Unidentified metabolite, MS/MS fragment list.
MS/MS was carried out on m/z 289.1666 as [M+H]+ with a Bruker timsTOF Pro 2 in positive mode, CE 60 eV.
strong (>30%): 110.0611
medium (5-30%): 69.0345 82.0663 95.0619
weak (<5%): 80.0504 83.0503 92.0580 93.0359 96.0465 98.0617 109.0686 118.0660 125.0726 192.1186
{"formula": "C15H20N4O2", "groups": "tertiary amine; pyrrolidine", "smiles": "Cc1nc(CN2CCC(c3nc(C4CC4)no3)C2)oc1C"}
